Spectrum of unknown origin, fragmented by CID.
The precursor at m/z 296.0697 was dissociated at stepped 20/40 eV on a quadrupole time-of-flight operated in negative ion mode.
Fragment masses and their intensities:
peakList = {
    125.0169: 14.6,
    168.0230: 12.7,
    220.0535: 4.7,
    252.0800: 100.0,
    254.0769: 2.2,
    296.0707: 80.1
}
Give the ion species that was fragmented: [M-H]-
In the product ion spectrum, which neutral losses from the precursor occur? CO2 (carbon dioxide) to 252.0800
Predicted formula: C14H16ClNO4
Any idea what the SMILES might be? O=C(O)C1(OC)CCN(C(=O)c2cccc(Cl)c2C)C1
